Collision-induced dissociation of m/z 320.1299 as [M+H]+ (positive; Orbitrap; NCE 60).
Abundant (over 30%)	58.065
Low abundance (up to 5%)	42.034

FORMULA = C15H20F3NOS
SMILES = CN(C)CC1CSCCC1(O)c1ccc(C(F)(F)F)cc1
NAME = 3-((Dimethylamino)methyl)-4-(4-(trifluoromethyl)phenyl)tetrahydro-2H-thiopyran-4-ol
